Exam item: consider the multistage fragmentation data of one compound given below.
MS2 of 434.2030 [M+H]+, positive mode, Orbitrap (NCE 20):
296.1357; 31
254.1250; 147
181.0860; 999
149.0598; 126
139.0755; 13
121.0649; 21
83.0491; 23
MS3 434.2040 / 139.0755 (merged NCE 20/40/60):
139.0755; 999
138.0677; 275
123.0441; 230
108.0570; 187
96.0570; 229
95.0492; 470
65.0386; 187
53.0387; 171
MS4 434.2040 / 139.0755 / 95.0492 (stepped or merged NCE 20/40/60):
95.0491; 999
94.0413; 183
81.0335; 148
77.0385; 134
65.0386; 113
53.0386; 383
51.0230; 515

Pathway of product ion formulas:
C20H28N5O6+, minus C12H17N5O4 gives C8H11O2+, minus C2H4O gives C6H7O+
Formula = C20H27N5O6
Smiles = COCCn1c(NC(CO)c2ccc(OC)c(OC)c2)nc2c1c(=O)n(C)c(=O)n2C
Name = Sdz mks 492
